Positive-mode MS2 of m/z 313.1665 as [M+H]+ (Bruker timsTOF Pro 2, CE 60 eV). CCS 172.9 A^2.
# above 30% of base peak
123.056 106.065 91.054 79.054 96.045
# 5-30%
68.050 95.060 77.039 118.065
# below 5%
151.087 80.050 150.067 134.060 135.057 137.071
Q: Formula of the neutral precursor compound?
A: C17H20N4O2
Q: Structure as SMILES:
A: CCOc1ncnc2c1CN(C(C(N)=O)c1ccccc1)CC2
